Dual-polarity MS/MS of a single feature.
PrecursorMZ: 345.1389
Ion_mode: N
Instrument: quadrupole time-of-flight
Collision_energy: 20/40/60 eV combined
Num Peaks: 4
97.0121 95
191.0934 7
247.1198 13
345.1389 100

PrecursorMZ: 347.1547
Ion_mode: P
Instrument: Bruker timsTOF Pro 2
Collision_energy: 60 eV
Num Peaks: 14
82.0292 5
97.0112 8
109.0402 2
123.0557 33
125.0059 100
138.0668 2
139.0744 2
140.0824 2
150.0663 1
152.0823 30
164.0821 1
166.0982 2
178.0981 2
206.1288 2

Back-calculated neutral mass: 346.1462 from 345.1389 as [M-H]-, 346.1474 from 347.1547 as [M+H]+.
FORMULA	C17H22N4O2S
FRAGMENTS	from the [M-H]- precursor, 247.1198 C12H15N4O2-; 191.0934 C9H11N4O-; 97.0121 C5H5S-
SMILES	COc1nc(C)cc(N2CCC(NC(=O)c3ccc(C)s3)CC2)n1
